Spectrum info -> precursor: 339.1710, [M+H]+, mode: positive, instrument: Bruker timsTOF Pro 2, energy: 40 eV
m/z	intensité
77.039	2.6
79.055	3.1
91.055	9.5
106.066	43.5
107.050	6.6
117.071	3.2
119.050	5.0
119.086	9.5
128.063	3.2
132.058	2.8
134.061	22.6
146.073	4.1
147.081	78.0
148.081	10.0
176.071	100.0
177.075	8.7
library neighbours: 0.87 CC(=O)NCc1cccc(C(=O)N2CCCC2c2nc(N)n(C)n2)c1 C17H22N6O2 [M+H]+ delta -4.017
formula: C20H22N2O3
diagnostic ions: 107.050 = hydroxybenzyl; 91.055 = benzyl/tropylium
smiles: CC(=O)NCc1cccc(C(=O)NCCc2ccc3c(c2)CCO3)c1
